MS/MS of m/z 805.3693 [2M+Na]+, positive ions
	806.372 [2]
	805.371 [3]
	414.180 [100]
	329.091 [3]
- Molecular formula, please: C23H25N3O3
- What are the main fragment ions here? 329.091 C18H14N2NaO3+
- Canonical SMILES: O=C(Nc1ccccc1C(=O)NC1CCCC1)c1cccc(N2CCCC2=O)c1
- MS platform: Bruker timsTOF Pro 2
- Energy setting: stepped 20/40/60 eV
- Collision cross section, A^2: 272.9
